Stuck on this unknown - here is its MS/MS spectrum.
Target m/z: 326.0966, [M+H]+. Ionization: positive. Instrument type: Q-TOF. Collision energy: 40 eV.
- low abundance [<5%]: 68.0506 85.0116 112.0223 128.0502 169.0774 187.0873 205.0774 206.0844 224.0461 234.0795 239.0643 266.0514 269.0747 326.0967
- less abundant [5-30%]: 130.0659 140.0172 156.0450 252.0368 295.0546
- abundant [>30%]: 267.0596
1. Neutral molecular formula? C17H15N3O2S
2. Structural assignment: c1cc(C=Cc2nc(=O)c3c(C)csc3[nH]2)ccc1C(=O)NC
3. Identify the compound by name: N-methyl-4-(2-{5-methyl-4-oxo-1H,4H-thieno[2,3-d]pyrimidin-2-yl}ethenyl)benzamide
